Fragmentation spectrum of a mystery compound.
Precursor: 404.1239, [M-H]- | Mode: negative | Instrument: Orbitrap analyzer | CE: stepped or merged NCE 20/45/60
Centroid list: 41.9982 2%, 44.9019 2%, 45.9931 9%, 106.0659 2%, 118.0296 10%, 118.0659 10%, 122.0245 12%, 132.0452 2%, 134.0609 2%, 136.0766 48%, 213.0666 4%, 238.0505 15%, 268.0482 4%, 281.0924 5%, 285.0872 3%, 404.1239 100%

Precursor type [M-H]-; M(neutral) = 404.1239 + 1.0073 = 405.1312 Da.
81 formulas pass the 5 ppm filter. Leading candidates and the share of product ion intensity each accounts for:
C15H16FN9O4 +0.6 ppm, 98%
C16H20N7O4P -0.6 ppm, 98%
C17H20ClN7O3 -1.1 ppm, 98%
C12H17F2N9O5 -2.2 ppm, 98%
C22H19N3O5 -3.2 ppm, 98%
Coverage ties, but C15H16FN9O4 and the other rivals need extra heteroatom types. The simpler C22H19N3O5 is right (-3.2 ppm; RDBE 15).
Fragment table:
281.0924 C16H13N2O3-, loss of C6H5NO2
268.0482 C14H8N2O4-, loss of C8H10NO
238.0505 C14H8NO3-, loss of C8H10N2O2
213.0666 C12H9N2O2-, loss of C10H9NO3
136.0766 C8H10NO-, loss of C14H8N2O4
122.0245 C6H4NO2-, loss of C16H14N2O3
118.0659 C8H8N-, loss of C14H10N2O5
118.0296 C7H4NO-, loss of C15H14N2O4
45.9931 NO2-, loss of C22H18N2O3
All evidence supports C22H19N3O5 with the connectivity O=C(Nc1ccccc1C(=O)Nc1ccc(CCO)cc1)c1ccc([N+](=O)[O-])cc1.
